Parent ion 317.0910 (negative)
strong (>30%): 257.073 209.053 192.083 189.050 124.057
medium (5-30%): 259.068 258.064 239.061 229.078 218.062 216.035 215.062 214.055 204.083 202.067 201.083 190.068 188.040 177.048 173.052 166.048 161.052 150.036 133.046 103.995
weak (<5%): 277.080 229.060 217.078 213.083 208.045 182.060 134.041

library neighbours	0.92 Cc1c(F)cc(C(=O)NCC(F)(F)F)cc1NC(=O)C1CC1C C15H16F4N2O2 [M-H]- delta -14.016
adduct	[M-H]-
formula	C14H14F4N2O2
fragments	259.068 C14H9F2N2O-, 257.073 C14H10FN2O2-, 209.053 C10H7F2N2O-, 192.083 C11H11FNO-, 124.057 C7H7FN-
smiles	C(F)(F)(F)CNC(=O)c1cc(F)c(C)c(NC(=O)C2CC2)c1
name	3-cyclopropaneamido-5-fluoro-4-methyl-N-(2,2,2-trifluoroethyl)benzamide
instrument	Bruker timsTOF Pro 2
collision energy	40 eV
ccs	167.2
